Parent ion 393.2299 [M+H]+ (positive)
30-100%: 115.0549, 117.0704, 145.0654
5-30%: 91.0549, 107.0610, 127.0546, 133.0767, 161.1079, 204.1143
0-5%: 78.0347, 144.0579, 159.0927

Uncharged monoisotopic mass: 392.2212. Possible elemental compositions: C23H28N4O2 (+3.6 ppm), C10H30F2N10O2S (-4.0 ppm), C21H27F3N4 (+9.8 ppm); 54 CHNOPSFCl formulas within 10 ppm. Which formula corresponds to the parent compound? C23H28N4O2. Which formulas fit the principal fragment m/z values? 161.1079 C10H13N2+, 145.0654 C10H9O+, 133.0767 C8H9N2+, 127.0546 C10H7+, 117.0704 C9H9+, 115.0549 C9H7+, 107.0610 C6H7N2+, 91.0549 C7H7+. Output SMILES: CCN(C(=O)NC1CCN(c2ccccn2)CC1)C(C)c1cc2ccccc2o1. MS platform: Bruker timsTOF Pro 2. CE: 60 eV. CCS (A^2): 190.9.
